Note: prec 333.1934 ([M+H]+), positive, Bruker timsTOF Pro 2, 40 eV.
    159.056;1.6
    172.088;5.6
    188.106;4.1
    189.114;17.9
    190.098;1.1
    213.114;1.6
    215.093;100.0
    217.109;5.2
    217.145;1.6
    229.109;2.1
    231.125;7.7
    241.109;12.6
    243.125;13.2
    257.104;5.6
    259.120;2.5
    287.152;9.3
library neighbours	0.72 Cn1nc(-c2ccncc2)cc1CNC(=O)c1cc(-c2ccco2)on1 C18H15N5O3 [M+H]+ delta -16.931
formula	C17H24N4O3
smiles	CCOC(CC(=O)Nc1cccc(-c2nnc(C)n2C)c1)OCC
